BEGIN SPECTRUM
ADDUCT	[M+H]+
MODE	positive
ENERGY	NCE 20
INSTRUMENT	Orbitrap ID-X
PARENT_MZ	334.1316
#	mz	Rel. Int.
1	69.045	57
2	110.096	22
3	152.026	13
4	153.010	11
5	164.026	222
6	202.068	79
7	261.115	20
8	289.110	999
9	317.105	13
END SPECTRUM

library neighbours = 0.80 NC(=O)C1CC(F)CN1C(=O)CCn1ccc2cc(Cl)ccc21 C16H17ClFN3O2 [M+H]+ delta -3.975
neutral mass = 333.1244
formula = C17H20ClN3O2
fragments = 289.110 C16H18ClN2O+; 164.026 C9H7ClN+; 69.045 C3H5N2+
smiles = NC(=O)C1(NC(=O)Cn2ccc3ccc(Cl)cc32)CCCCC1
name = 1-[2-(6-chloro-1H-indol-1-yl)acetamido]cyclohexane-1-carboxamide
